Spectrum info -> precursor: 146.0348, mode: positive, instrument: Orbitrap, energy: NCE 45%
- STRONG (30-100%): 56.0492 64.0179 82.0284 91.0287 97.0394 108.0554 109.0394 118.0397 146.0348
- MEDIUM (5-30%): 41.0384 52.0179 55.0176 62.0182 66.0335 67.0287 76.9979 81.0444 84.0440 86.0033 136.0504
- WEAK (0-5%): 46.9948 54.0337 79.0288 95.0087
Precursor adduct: [M+H-H2O]+
Which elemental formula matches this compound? C7H5N3O2
Q: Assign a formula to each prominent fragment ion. 118.0397 C6H4N3+
Detected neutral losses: CO (carbon monoxide) to 118.0397
Identity: Pyrazolo[1,5-a]pyrimidine-3-carboxylic acid
Which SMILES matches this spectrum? c1nn2cccnc2c1C(=O)O
